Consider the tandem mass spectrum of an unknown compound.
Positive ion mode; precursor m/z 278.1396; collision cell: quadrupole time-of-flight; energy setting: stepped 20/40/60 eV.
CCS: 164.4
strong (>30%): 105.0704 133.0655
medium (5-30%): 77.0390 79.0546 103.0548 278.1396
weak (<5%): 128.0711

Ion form [M+H]+; neutral M computed as 278.1396 - 1.0073 = 277.1323.
Entry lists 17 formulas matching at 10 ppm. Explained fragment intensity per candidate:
C15H19NO4 +3.3 ppm, 100%
C13H16FN5O -5.6 ppm, 99%
C8H16FN7O3 +8.9 ppm, 95%
Looks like C15H19NO4 is the answer: fragments fit, +3.3 ppm, RDBE 7.
Main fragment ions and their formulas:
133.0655 C9H9O+, loss of C6H11NO3
105.0704 C8H9+, loss of C7H11NO4
103.0548 C8H7+, loss of C7H13NO4
77.0390 C6H5+, loss of C9H15NO4; phenyl
Substructures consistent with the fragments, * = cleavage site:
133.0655 *C(=O)c1cc(C)cc(C)c1
105.0704 *c1cc(C)cc(C)c1
103.0548 *c1cc(C)cc(C)c1
It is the C15H19NO4 compound drawn as Cc1cc(C)cc(C(=O)N2CCOC(CC(=O)O)C2)c1.
